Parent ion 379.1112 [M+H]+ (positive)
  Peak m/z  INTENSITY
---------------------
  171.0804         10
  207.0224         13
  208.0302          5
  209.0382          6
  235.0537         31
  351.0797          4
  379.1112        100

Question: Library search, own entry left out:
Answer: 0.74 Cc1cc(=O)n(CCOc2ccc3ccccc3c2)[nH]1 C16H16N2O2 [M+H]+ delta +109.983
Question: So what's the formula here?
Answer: C21H18N2O3S
Question: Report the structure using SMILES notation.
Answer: O=C(O)Cn1c(SCCOc2cccc3ccccc23)nc2ccccc21
Question: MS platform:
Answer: Orbitrap ID-X
Question: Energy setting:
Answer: NCE 20%
